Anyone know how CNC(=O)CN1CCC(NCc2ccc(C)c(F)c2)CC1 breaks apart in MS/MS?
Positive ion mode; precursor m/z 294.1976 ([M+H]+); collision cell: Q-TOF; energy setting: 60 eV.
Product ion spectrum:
Ion m/z	Height
77.039	35
80.050	4
81.057	8
82.065	5
84.081	16
94.065	5
95.030	3
96.081	85
97.045	7
98.097	3
101.039	4
101.072	5
103.055	36
121.045	5
123.061	100
124.074	3
